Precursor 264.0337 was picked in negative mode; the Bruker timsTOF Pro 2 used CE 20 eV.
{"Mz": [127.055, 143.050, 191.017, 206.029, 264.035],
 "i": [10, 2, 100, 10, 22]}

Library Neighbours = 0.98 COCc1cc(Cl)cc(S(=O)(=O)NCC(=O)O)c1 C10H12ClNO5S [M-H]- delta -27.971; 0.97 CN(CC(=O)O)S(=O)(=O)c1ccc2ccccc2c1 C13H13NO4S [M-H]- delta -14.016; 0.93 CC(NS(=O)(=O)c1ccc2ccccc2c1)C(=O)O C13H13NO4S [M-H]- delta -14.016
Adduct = [M-H]-
Neutral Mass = 265.0409
Candidate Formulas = C12H11NO4S (+0.4 ppm), C7H6F3N5O3 (-4.9 ppm), C6H13F2NO6S (-8.3 ppm), C9H13Cl2N3O2 (+9.4 ppm), C10H14ClFNO2P (-9.4 ppm); 29 CHNOPSFCl formulas within 10 ppm
Formula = C12H11NO4S
Fragments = 206.029 C10H8NO2S-; 191.017 C10H7O2S-; 127.055 C10H7-
Name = 2-(naphthalene-2-sulfonamido)acetic acid
Smiles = O=S(=O)(NCC(=O)O)c1ccc2ccccc2c1
